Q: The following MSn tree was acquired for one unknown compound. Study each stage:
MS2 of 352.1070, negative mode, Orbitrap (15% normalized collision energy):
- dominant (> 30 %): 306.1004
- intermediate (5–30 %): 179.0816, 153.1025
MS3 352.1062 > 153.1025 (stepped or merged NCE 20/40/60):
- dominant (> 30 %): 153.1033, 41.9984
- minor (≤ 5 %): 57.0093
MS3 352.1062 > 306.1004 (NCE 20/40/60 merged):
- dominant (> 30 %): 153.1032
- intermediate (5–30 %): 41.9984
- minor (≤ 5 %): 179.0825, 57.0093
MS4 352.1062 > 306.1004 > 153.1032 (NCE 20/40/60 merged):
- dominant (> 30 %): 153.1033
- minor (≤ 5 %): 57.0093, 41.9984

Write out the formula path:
C16H19ClN3O4- -(C8H6ClNO3)-> C8H13N2O-
C16H19ClN3O4- -(CH2O2)-> C15H17ClN3O2- -(C7H4ClNO)-> C8H13N2O-
adduct	[M+HCOO]-
formula	C15H18ClN3O2
smiles	O=C(NNC(=O)C1C2CCCCC21)Nc1ccc(Cl)cc1
name	2-(bicyclo[4.1.0]hept-7-ylcarbonyl)-N-(4-chlorophenyl)hydrazinecarboxamide
